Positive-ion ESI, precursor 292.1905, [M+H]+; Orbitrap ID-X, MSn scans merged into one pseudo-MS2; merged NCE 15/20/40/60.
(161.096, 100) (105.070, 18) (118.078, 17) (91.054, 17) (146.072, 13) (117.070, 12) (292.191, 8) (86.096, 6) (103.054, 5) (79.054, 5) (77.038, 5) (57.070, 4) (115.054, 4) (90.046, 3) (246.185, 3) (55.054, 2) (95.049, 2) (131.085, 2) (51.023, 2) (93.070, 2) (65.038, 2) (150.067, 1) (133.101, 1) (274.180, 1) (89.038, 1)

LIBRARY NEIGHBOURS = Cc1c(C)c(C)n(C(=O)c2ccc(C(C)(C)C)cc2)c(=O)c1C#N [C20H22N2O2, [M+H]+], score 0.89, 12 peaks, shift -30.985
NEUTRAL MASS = 291.1834
FORMULA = C17H25NO3
FRAGMENTS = 161.096 C11H13O+; 146.072 C10H10O+; 118.078 C9H10+
DIAGNOSTIC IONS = 86.096 = leucine/isoleucine immonium; 77.038 = phenyl; 57.070 = butyl cation
GROUPS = carboxylic acid, amide, benzene ring
SMILES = CC(C)CC(NC(=O)c1ccc(C(C)(C)C)cc1)C(=O)O
